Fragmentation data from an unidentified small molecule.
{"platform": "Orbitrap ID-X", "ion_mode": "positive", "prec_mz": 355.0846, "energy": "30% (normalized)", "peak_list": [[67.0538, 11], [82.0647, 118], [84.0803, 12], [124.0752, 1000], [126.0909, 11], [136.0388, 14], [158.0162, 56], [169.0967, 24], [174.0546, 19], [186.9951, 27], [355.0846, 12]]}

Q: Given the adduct [M+H]+, what is the neutral mass? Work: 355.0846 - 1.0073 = 354.0773 Da.
63 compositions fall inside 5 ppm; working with C16H16ClFN2O4 (-2.7 ppm; RDBE 9).
Fragments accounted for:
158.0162 C7H6ClFN+, loss of C9H11NO4
124.0752 C7H10NO+, loss of C9H7ClFNO3
82.0647 C5H8N+, loss of C11H9ClFNO4
Annotation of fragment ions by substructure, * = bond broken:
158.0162 *NC(*)c1ccc(Cl)c(F)c1
124.0752 *C(C)c1c(C)noc1C
Compound: Cc1noc(C)c1C(C)C(=O)NC(C(=O)O)c1ccc(Cl)c(F)c1; Formula: C16H16ClFN2O4
